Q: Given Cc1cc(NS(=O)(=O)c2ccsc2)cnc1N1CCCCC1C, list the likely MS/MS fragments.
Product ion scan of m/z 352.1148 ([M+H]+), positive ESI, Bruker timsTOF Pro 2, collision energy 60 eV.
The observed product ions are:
# Ion m/z	rel. int.	ion
95.0609	0.30
96.0685	0.13
105.0453	0.51	C6H5N2+
107.0484	0.20
107.0607	0.14	C6H7N2+
108.0688	0.17	C6H8N2+
109.0765	0.22	C6H9N2+
121.0767	0.17	C7H9N2+
122.0717	1.00	C6H8N3+
134.0722	0.17	C7H8N3+
135.0838	0.33
148.0877	0.51	C8H10N3+
Ion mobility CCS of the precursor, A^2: 184.1
